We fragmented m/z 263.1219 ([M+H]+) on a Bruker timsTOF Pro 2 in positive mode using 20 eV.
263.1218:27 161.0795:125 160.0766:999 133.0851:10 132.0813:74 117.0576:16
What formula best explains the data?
C14H18N2OS
Determine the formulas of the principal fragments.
160.0766 C10H10NO+, 132.0813 C9H10N+
Q: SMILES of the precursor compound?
C(=O)(c1cccc(NCC=C)c1)N1CCSCC1
Which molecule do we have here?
N-(prop-2-en-1-yl)-3-(thiomorpholine-4-carbonyl)aniline
